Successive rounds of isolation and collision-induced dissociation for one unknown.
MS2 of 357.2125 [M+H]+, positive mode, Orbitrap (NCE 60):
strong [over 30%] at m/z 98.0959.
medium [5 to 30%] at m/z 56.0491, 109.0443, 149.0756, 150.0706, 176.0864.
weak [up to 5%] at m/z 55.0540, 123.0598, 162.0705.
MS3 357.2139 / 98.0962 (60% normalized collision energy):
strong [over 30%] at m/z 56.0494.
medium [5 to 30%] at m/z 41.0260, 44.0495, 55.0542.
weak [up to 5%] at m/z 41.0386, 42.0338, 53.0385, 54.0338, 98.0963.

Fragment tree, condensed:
C22H27F2N2+, minus C16H15F2N gives C6H12N+
Question: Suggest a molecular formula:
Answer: C22H26F2N2
Question: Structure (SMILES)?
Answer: Fc1ccc(C2CCCN(CCN3CCCC3)c3cc(F)ccc32)cc1
